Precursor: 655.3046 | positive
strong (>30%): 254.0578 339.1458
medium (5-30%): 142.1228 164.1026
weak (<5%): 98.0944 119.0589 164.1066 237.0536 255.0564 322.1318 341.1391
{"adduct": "[2M+Na]+", "formula": "C13H24N4O3S", "smiles": "Cc1nc(S(=O)(=O)NCC(O)CN2CCCCC2)cn1C", "name": "N-[(2R)-2-hydroxy-3-(piperidin-1-yl)propyl]-1,2-dimethyl-1H-imidazole-4-sulfonamide", "instrument": "Bruker timsTOF Pro 2", "collision_energy": "60 eV", "ccs": "250.2"}
